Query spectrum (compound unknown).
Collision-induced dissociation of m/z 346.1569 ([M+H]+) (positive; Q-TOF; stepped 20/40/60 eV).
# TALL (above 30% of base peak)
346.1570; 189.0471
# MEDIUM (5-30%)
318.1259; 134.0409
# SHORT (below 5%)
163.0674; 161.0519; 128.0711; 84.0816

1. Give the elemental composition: C18H20FN3O3
2. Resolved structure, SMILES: CCOC(=O)C1CCCN(C(=O)c2cncn2-c2ccc(F)cc2)C1
